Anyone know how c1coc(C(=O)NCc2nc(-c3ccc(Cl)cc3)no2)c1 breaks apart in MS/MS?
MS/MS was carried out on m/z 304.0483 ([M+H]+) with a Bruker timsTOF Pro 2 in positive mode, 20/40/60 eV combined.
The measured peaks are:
95.013	100
124.040	36
152.035	7
